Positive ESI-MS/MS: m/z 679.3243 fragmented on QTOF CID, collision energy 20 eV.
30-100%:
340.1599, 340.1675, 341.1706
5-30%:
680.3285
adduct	[2M+H]+
formula	C19H21N3O3
fragments	340.1675 C19H22N3O3+
